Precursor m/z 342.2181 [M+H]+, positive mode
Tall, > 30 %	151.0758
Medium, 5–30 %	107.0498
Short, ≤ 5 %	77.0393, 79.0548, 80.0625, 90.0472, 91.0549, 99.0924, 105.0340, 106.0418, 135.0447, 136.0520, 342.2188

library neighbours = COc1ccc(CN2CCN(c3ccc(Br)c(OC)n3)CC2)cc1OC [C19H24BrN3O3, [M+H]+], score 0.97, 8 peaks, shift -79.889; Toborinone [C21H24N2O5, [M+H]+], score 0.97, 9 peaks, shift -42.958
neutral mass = 341.2103
formula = C20H27N3O2
fragments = 151.0758 C9H11O2+; 135.0447 C8H7O2+; 107.0498 C7H7O+
smiles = N1(CCc2ccncc2)CCN(Cc2ccc(OC)c(OC)c2)CC1
instrument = Bruker timsTOF Pro 2
collision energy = stepped 20/40/60 eV
ccs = 191.1
